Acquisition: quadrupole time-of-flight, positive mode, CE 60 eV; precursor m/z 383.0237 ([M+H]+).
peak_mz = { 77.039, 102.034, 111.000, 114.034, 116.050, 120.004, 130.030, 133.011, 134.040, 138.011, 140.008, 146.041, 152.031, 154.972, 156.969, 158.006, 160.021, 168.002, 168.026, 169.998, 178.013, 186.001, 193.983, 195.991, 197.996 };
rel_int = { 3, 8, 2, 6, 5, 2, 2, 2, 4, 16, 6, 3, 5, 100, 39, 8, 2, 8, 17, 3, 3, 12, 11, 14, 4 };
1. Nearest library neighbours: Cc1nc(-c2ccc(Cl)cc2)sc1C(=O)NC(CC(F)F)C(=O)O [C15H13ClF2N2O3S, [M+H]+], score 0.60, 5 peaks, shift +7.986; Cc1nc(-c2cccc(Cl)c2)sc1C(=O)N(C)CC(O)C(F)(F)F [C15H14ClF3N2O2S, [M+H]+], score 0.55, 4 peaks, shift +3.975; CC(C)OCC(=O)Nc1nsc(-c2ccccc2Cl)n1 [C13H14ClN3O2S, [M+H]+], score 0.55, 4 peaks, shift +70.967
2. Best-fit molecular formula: C17H10ClF3N2OS
3. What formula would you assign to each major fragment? 193.983 C9H5ClNS+; 186.001 C10H4NOS+; 168.026 C8H4F2NO+
4. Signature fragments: 77.039 = phenyl
5. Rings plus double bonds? 12
6. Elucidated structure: O=C(Nc1ccccc1C(F)(F)F)c1cnc(-c2ccccc2Cl)s1
7. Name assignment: 2-(2-chlorophenyl)-N-[2-(trifluoromethyl)phenyl]-1,3-thiazole-5-carboxamide
